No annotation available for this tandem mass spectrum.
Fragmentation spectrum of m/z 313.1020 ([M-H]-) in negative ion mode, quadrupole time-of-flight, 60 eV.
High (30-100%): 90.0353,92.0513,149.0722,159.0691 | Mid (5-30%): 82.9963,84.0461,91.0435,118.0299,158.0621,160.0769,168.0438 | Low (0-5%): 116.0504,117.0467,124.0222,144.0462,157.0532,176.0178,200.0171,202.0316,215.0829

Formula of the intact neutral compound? C17H18N2O2S
Give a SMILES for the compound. c1ccc(NC(=O)C2CC2)cc1C(=O)N(C)Cc1ccsc1
Record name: 3-cyclopropaneamido-N-methyl-N-[(thiophen-3-yl)methyl]benzamide
